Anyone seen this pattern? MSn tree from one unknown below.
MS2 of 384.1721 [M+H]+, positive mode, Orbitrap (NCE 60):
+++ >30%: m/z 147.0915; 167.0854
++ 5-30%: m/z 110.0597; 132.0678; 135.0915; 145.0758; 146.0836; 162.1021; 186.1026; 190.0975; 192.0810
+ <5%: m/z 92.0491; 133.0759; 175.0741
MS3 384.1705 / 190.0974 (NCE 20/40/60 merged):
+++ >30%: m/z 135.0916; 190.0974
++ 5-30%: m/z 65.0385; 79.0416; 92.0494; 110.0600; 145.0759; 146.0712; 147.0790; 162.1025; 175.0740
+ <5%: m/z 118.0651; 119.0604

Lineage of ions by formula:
C24H22N3O2+, minus C14H10O gives C10H12N3O+
Question: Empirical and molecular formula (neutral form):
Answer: C24H21N3O2
Question: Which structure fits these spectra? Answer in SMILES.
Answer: Cc1nc2cccc(C)n2c(=O)c1NC(=O)Cc1ccc(-c2ccccc2)cc1
